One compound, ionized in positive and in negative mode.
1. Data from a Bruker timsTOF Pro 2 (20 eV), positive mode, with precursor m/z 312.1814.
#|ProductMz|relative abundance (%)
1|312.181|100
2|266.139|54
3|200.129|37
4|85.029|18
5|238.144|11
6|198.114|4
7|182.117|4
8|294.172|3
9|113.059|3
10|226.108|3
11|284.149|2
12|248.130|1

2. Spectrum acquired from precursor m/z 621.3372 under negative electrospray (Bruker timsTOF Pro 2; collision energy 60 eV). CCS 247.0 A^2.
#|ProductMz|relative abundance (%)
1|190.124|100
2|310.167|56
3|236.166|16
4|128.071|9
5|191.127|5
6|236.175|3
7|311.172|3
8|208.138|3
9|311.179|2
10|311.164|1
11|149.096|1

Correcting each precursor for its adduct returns 311.1741 from 312.1814 as [M+H]+, 311.1722 from 621.3372 as [2M-H]-.
Give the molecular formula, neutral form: C16H25NO5. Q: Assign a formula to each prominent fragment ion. from the [2M-H]- precursor, 310.167 C16H24NO5-, 236.166 C14H22NO2-, 190.124 C12H16NO-, 128.071 C6H10NO2-. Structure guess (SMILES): CCOC1CC1C(=O)N1CCC(C2OCCC2C(=O)O)CC1.
